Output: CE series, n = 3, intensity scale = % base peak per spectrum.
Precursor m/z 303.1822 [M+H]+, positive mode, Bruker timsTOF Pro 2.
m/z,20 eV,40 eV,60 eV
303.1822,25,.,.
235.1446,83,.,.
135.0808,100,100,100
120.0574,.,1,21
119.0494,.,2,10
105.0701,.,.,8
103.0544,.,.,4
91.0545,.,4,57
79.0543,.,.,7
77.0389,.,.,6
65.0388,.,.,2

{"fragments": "235.1446 C13H19N2O2+; 135.0808 C9H11O+; 119.0494 C8H7O+; 91.0545 C7H7+", "formula": "C16H22N4O2", "smiles": "COc1ccc(CNC(=O)NCCCn2ccnc2)cc1C"}
